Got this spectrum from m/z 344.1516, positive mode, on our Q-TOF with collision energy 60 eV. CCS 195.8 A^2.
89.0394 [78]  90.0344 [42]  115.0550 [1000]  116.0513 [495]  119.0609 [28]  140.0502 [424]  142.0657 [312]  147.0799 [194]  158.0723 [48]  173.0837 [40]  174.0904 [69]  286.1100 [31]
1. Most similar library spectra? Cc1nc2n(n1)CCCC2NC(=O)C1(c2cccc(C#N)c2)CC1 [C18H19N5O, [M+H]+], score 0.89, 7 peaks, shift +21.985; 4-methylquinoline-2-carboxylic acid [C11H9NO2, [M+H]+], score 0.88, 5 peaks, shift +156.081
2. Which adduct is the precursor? [M+H]+
3. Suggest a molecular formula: C20H17N5O
4. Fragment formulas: 147.0799 C10H11O+, 142.0657 C10H8N+, 140.0502 C10H6N+, 116.0513 C8H6N+, 115.0550 C9H7+
5. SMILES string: Cc1nc(-c2cccc(NC(=O)C3(c4ccc(C#N)cc4)CC3)c2)n[nH]1
6. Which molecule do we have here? 1-(4-cyanophenyl)-N-[3-(5-methyl-1H-1,2,4-triazol-3-yl)phenyl]cyclopropane-1-carboxamide
